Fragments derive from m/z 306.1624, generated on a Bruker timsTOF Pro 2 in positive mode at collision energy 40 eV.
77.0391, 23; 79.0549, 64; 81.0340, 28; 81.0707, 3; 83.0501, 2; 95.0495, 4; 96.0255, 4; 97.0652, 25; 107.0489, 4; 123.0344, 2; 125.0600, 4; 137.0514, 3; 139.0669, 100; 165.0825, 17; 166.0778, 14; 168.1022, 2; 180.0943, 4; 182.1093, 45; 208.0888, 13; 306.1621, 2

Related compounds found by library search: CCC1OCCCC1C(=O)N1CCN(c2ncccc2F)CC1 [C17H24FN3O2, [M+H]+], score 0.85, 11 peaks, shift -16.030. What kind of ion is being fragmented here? [M+H]+. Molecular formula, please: C16H20FN3O2. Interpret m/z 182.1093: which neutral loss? C7H8O2. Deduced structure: O=C(C1CC2CCC1O2)N1CCN(c2ccc(F)cn2)CC1.
